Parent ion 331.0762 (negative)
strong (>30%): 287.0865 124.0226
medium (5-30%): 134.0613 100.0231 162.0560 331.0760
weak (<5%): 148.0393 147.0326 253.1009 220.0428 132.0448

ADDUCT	[M-H]-
FORMULA	C16H16N2O4S
FRAGMENTS	287.0865 C15H15N2O2S-, 134.0613 C8H8NO-, 124.0226 C6H6NS-
SMILES	COc1cc(CNC(=O)c2csc(C3CC3)n2)ccc1C(=O)O
NAME	4-{[(2-cyclopropyl-1,3-thiazol-4-yl)formamido]methyl}-2-methoxybenzoic acid
INSTRUMENT	Bruker timsTOF Pro 2
COLLISION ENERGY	20 eV
CCS	192.5
